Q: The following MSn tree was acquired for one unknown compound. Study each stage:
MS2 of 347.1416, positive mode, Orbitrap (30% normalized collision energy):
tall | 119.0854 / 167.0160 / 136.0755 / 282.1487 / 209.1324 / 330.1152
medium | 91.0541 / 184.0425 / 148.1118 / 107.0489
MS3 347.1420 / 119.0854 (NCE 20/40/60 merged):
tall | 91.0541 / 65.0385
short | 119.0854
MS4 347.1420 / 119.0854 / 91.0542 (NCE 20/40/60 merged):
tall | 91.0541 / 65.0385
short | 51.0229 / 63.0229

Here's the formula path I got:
C18H23N2O3S+, minus C9H12N2O3S gives C9H11+, minus C2H4 gives C7H7+
By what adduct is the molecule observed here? [M+H]+
Give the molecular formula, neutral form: C18H22N2O3S
Which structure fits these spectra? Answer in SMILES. CCC(C(=O)NCCc1ccc(S(N)(=O)=O)cc1)c1ccccc1
Identity: 2-phenyl-N-[2-(4-sulfamoylphenyl)ethyl]butanamide
